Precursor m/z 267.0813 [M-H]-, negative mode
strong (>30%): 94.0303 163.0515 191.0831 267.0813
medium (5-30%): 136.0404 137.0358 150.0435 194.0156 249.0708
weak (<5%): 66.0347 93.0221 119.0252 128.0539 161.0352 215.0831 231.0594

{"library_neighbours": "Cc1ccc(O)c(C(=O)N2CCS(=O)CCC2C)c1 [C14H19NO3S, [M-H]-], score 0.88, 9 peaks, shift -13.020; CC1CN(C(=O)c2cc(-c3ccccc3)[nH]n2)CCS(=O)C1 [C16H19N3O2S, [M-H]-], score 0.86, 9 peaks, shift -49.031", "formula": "C12H16N2O3S", "precursor_ion": "C12H15N2O3S-", "neutral_losses": "H2O (water) to 249.0708", "groups": "amide, pyridine", "smiles": "CC1CN(C(=O)c2ncccc2O)CCS(=O)C1", "instrument": "Bruker timsTOF Pro 2", "collision_energy": "20/40/60 eV combined", "ccs": "156.7"}
